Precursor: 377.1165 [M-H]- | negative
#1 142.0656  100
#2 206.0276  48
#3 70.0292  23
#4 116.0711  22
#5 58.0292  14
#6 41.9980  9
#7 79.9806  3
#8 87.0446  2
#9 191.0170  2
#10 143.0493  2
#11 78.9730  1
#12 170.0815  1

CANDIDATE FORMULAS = C18H22N2O5S (-3.1 ppm), C15H24Cl2F4N2 (-3.9 ppm), C15H23ClF4O4 (+4.4 ppm), C27H16F2 (+4.7 ppm); 67 CHNOPSFCl formulas within 5 ppm
FORMULA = C18H22N2O5S
SMILES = CC(C)(CNC(=O)CCNS(=O)(=O)c1ccc2ccccc2c1)C(=O)O
INSTRUMENT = Orbitrap ID-X
COLLISION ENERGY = NCE 60%
